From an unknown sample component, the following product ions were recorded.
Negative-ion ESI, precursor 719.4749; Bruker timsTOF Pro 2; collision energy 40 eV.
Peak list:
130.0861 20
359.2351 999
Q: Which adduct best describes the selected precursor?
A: [2M-H]-
Q: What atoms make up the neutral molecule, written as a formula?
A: C21H32N2O3
Q: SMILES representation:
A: CC(C)CC(NC(=O)C(C)N1CCC(Cc2ccccc2)CC1)C(=O)O
Q: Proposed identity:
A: (2S)-2-[2-(4-benzylpiperidin-1-yl)propanamido]-4-methylpentanoic acid
